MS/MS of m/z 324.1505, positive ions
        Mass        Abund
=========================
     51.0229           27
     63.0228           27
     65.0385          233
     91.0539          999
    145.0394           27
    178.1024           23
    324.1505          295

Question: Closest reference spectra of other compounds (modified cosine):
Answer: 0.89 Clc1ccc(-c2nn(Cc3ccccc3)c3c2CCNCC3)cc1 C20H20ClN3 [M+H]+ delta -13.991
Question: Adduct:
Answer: [M+H]+
Question: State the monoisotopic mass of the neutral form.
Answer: 323.1434
Question: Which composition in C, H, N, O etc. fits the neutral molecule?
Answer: C19H18FN3O
Question: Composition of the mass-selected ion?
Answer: C19H19FN3O+
Question: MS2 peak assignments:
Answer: 91.0539 C7H7+
Question: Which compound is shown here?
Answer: 5-(1-benzyl-3-fluoropyrrolidin-3-yl)-3-phenyl-1,2,4-oxadiazole
Question: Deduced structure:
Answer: FC1(c2nc(-c3ccccc3)no2)CCN(Cc2ccccc2)C1
Question: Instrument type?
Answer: Orbitrap ID-X, MSn scans merged into one pseudo-MS2
Question: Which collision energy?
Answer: merged NCE 20/30/40/60
